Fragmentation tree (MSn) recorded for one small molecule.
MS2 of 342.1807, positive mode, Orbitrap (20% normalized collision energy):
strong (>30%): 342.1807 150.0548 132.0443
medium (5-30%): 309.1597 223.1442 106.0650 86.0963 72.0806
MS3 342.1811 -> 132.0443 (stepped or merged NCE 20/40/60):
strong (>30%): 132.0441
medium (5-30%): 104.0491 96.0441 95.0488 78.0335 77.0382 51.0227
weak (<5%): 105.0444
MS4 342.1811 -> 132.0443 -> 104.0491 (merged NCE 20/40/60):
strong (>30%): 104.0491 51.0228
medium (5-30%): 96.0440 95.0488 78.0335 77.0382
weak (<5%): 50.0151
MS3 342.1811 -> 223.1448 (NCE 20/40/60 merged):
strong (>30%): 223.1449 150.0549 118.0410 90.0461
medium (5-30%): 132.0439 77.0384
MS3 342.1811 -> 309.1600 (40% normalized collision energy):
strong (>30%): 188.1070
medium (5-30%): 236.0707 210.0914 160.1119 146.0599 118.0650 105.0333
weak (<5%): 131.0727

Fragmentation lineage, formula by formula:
C19H24N3O3+ -(C11H18N2O2)-> C8H6NO+ -(CO)-> C7H6N+
C19H24N3O3+ -(C7H5NO)-> C12H19N2O2+
C19H24N3O3+ -(H3NO)-> C19H21N2O2+
- Which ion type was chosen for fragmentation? [M+H]+
- Empirical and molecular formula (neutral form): C19H23N3O3
- What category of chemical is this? Benzene and substituted derivatives / N-phenylureas
- Identify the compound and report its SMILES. CCCCN(Cc1ccc(C(=O)NO)cc1)C(=O)Nc1ccccc1
- What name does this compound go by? Nexturastat A
